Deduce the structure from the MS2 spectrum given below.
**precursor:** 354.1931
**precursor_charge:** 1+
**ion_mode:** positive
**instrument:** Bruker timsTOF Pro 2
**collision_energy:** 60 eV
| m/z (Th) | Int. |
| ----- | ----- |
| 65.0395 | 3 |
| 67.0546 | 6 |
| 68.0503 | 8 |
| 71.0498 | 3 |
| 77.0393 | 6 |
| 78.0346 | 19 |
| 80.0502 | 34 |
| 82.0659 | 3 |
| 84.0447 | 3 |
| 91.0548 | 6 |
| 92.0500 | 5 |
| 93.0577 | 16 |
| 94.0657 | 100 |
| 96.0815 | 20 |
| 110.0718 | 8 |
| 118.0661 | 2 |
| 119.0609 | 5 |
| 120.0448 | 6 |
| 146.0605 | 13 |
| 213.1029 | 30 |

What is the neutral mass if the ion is [M+H]+? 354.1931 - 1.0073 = 353.1858 Da.
Taking C19H23N5O2 from the 35 candidates at 10 ppm (+1.8 ppm error, RDBE 11).
Top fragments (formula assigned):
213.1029 C13H13N2O+, loss of C6H11N3O
146.0605 C9H8NO+, loss of C10H16N4O
110.0718 C5H8N3+, loss of C14H16N2O2
96.0815 C6H10N+, loss of C13H14N4O2
94.0657 C6H8N+, loss of C13H16N4O2
93.0577 C6H7N+, loss of C13H17N4O2
80.0502 C5H6N+, loss of C14H18N4O2
78.0346 C5H4N+, loss of C14H20N4O2
68.0503 C4H6N+, loss of C15H18N4O2
Give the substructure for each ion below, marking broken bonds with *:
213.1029 *C1CC(*)N(CCOc2ccccc2C#N)C1
146.0605 *CCOc1ccccc1C#N
110.0718 *c1nnc2n1CCC2
Here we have 2-{2-[(2S,4R)-4-methoxy-2-{5H,6H,7H-pyrrolo[2,1-c][1,2,4]triazol-3-yl}pyrrolidin-1-yl]ethoxy}benzonitrile, C19H23N5O2, whose SMILES is COC1CC(c2nnc3n2CCC3)N(CCOc2ccccc2C#N)C1.
